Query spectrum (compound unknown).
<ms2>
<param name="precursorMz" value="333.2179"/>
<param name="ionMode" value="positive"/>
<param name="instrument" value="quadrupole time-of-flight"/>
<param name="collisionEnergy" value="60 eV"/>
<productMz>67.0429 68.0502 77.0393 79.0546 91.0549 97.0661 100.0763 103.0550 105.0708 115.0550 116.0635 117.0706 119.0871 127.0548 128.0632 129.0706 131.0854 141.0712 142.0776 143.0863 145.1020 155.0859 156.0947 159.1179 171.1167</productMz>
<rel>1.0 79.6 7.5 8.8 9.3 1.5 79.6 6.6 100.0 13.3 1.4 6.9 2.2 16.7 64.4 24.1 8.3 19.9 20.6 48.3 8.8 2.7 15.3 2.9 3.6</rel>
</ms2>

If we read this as [M+H]+, the neutral should be 333.2179 - 1.0073 = 332.2106 Da.
Taking C19H28N2O3 from the 19 candidates at 10 ppm (+1.9 ppm error, RDBE 7).
Annotated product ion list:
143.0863 C11H11+, loss of C8H18N2O3
142.0776 C11H10+, loss of C8H19N2O3
129.0706 C10H9+, loss of C9H20N2O3
128.0632 C10H8+, loss of C9H21N2O3
105.0708 C8H9+, loss of C11H20N2O3
100.0763 C5H10NO+, loss of C14H19NO2
68.0502 C4H6N+, loss of C15H23NO3
Bond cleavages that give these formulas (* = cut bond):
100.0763 *C1CC(OC)CN1
68.0502 *C1CNC(*)C1
Final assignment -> (2R,4S)-4-methoxy-N-{[4-(2-methylphenyl)oxan-4-yl]methyl}pyrrolidine-2-carboxamide, C19H28N2O3, COC1CNC(C(=O)NCC2(c3ccccc3C)CCOCC2)C1
